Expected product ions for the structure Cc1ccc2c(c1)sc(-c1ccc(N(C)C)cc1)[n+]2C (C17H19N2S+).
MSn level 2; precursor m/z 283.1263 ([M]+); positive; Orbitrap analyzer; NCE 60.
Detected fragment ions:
267.0952 : 100.0% C16H15N2S+; 268.1030 : 63.9% C16H16N2S+; 283.1268 : 13.2% C17H19N2S+; 253.0794 : 7.7% C15H13N2S+; 252.0717 : 5.4% C15H12N2S+; 239.0764 : 2.9% C15H13NS+
